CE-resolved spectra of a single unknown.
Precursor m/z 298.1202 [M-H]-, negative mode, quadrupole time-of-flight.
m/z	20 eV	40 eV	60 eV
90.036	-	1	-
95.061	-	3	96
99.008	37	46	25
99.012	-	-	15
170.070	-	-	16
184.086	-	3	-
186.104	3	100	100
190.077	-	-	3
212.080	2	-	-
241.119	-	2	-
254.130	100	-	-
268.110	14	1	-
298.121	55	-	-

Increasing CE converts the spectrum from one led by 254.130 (C15H16N3O-) to one led by 186.104 (C11H12N3-).
Question: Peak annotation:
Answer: 268.110 C15H14N3O2-, 254.130 C15H16N3O-, 186.104 C11H12N3-, 170.070 C10H8N3-, 99.012 C7HN-, 99.008 C4H3O3-, 95.061 C5H7N2-
Question: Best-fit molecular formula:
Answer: C16H17N3O3
Question: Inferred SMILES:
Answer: Cc1cc(C)n(-c2cccc(N3CC(C(=O)O)CC3=O)c2)n1
